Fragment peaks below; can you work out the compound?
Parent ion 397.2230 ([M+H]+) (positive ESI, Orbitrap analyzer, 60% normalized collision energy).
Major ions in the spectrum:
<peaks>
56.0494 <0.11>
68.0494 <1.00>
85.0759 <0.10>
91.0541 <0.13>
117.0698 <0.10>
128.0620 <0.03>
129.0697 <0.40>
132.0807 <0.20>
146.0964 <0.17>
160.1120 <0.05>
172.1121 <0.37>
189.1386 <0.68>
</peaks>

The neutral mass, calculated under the [M+H]+ assumption, is 397.2230 - 1.0073 = 396.2157 Da.
At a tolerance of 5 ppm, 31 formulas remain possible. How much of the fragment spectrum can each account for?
C20H30F2N4S -0.5 ppm, 100%
C22H28N4O3 -1.1 ppm, 100%
C17H29ClN8O +1.1 ppm, 100%
C16H29N8O2P +1.6 ppm, 100%
Candidate C22H28N4O3 preferred (-1.1 ppm, RDBE 11); candidates such as C20H30F2N4S achieve the same coverage only with more heteroatom kinds.
Taking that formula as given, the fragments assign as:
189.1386 C12H17N2+, loss of C10H12N2O3
172.1121 C12H14N+, loss of C10H15N3O3
146.0964 C10H12N+, loss of C12H17N3O3
132.0807 C9H10N+, loss of C13H19N3O3
129.0697 C10H9+, loss of C12H20N4O3
91.0541 C7H7+, loss of C15H22N4O3; benzyl/tropylium
85.0759 C4H9N2+, loss of C18H20N2O3
68.0494 C4H6N+, loss of C18H23N3O3
56.0494 C3H6N+, loss of C19H23N3O3
Fragment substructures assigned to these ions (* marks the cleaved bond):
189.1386 *C(C)N1CC(N)C(c2ccccc2)C1
172.1121 *C1CN(C(*)C)CC1c1ccccc1
91.0541 *C(*)c1ccccc1
Note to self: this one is CC(C(=O)N1CCN(C(=O)c2ccco2)CC1)N1CC(N)C(c2ccccc2)C1, C22H28N4O3.
